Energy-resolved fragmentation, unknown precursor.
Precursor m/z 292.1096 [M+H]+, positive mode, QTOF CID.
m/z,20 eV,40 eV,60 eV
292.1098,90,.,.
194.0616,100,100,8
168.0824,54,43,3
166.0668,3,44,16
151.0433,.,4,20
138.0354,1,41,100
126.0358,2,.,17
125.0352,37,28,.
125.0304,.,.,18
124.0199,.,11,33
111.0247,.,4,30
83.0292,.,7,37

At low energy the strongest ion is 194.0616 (C10H9FNO2+), but at high energy 138.0354 (C7H5FNO+) outgrows it.
- Peak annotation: 194.0616 C10H9FNO2+; 168.0824 C9H11FNO+; 166.0668 C9H9FNO+; 151.0433 C8H6FNO+; 138.0354 C7H5FNO+; 126.0358 C6H5FNO+; 124.0199 C6H3FNO+; 111.0247 C6H4FO+
- Formula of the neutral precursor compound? C14H14FN3O3
- Connectivity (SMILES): Cc1nnc(CC(=O)N2CC(C)Oc3c(F)cccc32)o1
- Compound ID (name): 1-(8-fluoro-2-methyl-3,4-dihydro-2H-1,4-benzoxazin-4-yl)-2-(5-methyl-1,3,4-oxadiazol-2-yl)ethan-1-one
